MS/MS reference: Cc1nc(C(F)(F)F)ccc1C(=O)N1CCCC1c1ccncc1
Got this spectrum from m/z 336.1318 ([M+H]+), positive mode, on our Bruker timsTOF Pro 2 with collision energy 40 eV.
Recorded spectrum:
[70.0649,2]
[80.0495,47]
[94.0649,6]
[120.0684,2]
[140.0311,2]
[142.0462,9]
[147.0920,13]
[148.0988,9]
[149.1064,2]
[160.0373,50]
[188.0321,100]
[190.0465,6]
[267.0747,2]
[308.0999,11]
[316.1261,3]
[336.1319,31]
